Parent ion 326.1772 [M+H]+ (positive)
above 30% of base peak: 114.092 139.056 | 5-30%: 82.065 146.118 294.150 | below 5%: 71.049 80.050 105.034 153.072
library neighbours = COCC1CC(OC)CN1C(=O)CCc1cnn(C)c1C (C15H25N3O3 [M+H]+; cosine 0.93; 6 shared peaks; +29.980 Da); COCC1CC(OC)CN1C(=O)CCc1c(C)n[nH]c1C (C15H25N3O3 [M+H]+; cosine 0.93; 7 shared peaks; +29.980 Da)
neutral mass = 325.1689
formula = C17H24FNO4
rdbe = 6
smiles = COCC1CC(OC)CN1C(=O)CCc1ccc(OC)c(F)c1
instrument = Bruker timsTOF Pro 2
collision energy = 40 eV
ccs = 170.1
